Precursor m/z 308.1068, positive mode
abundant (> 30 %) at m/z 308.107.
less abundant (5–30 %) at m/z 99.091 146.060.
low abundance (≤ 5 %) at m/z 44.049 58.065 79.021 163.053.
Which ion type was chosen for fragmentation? [M+H]+. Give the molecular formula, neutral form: C14H17N3O3S. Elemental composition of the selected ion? C14H18N3O3S+. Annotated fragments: 146.060 C9H8NO+, 99.091 C5H11N2+, 44.049 C2H6N+. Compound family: Isoquinolones and derivatives. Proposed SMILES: O=c1[nH]ccc2c(S(=O)(=O)N3CCCNCC3)cccc12. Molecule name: Hydroxyfasudil. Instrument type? Orbitrap ID-X. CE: NCE 20.
